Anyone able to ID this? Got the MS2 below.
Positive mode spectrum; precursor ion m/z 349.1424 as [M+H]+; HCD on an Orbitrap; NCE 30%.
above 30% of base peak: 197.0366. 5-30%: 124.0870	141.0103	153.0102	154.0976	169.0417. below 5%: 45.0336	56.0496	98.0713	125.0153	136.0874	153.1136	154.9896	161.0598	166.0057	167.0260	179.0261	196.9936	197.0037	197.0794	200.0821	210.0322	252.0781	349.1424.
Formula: C17H21ClN4O2
Smiles: CCCOc1ccc(Cl)cc1C(=O)N1CC(n2nc(C)nc2C)C1
Name: 1-[1-(5-chloro-2-propoxybenzoyl)azetidin-3-yl]-3,5-dimethyl-1H-1,2,4-triazole
